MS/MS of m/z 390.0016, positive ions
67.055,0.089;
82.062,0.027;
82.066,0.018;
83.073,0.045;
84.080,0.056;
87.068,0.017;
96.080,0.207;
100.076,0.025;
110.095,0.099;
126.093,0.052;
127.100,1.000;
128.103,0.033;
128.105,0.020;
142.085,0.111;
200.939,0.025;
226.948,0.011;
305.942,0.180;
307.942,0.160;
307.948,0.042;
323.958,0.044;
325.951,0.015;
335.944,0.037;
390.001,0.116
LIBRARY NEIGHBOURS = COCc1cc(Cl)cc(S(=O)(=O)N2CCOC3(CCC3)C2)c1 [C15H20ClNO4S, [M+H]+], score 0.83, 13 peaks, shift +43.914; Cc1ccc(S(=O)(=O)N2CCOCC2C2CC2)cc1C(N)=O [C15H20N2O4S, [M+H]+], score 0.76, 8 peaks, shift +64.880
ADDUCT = [M+H]+
FORMULA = C14H16BrNO5S
SMILES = O=C(O)c1cc(Br)cc(S(=O)(=O)N2CCOC3(CCC3)C2)c1
NAME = 3-bromo-5-{5-oxa-8-azaspiro[3.5]nonane-8-sulfonyl}benzoic acid
INSTRUMENT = Bruker timsTOF Pro 2
COLLISION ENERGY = 20 eV
CCS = 176.9
